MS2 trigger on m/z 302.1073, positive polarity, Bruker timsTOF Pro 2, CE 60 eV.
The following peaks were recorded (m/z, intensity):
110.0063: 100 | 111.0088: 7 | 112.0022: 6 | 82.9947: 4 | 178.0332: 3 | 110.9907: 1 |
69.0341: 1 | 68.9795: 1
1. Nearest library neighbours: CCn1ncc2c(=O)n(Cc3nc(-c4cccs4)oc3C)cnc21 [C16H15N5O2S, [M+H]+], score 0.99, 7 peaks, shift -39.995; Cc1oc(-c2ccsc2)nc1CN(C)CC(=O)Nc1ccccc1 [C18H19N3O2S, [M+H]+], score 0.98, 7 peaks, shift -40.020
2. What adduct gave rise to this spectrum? [M+H]+
3. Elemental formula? C14H15N5OS
4. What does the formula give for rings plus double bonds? 10
5. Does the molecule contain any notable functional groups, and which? tertiary amine, thiophene
6. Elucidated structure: Cc1oc(-c2ccsc2)nc1CN1CCn2ncnc2C1
